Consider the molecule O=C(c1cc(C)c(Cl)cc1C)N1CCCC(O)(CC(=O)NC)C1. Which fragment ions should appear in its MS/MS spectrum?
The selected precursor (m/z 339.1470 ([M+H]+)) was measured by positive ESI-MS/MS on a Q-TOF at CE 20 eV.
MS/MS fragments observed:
         Mass    norm. int.         label
=========================================
     339.1489            51 C17H24ClN2O3+
     321.1377            42 C17H22ClN2O2+
     167.0265           100      C9H8ClO+
     155.1186            45     C8H15N2O+
      96.0814             5       C6H10N+
Collision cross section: 179.6
